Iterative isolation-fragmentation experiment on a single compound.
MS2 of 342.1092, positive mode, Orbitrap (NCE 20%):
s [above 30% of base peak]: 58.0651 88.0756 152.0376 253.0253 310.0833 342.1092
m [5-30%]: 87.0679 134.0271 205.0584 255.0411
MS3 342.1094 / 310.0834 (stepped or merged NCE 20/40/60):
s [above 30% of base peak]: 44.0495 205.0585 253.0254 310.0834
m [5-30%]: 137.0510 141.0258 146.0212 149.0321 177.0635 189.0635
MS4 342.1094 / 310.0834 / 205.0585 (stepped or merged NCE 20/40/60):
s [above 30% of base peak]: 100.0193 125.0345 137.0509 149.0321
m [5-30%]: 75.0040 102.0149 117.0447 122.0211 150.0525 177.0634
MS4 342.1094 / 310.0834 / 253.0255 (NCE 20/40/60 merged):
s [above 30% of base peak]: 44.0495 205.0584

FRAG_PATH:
C12H19F3N3O3S+, minus CH4O gives C11H15F3N3O2S+, minus C3H7N gives C8H8F3N2O2S+
Question: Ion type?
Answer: [M+H]+
Question: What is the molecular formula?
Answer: C12H18F3N3O3S
Question: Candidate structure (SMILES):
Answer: CCNc1ncc(S(=O)(=O)N(C)CCOC)cc1C(F)(F)F
